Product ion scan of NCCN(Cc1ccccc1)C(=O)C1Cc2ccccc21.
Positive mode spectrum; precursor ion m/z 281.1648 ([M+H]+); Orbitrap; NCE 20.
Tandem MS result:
- > 30 %: 148.076, 174.091
- 5–30 %: 91.054, 134.096, 281.165
- ≤ 5 %: 103.054, 131.049, 144.081, 149.107, 263.155, 264.139
